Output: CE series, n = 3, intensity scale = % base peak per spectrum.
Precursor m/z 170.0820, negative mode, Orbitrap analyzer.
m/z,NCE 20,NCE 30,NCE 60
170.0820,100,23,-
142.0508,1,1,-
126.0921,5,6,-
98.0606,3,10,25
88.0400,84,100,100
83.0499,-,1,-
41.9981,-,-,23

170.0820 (C8H12NO3-) rules the low-energy spectrum, and 88.0400 (C3H6NO2-) rules the high-energy one.
1. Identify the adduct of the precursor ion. [M-H]-
2. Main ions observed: 98.0606 C5H8NO-; 88.0400 C3H6NO2-; 41.9981 CNO-
3. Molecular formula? C8H13NO3
4. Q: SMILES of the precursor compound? CC(NC(=O)C1CCC1)C(=O)O
